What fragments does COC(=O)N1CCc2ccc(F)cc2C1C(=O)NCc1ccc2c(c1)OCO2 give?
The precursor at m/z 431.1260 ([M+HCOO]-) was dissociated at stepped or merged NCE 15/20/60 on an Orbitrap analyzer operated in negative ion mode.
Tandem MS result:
41.998 (8) "CNO-"
44.998 (85) "CHO2-"
61.988 (4)
148.056 (19)
176.051 (8)
218.049 (32)
353.094 (100) "C19H14FN2O4-"
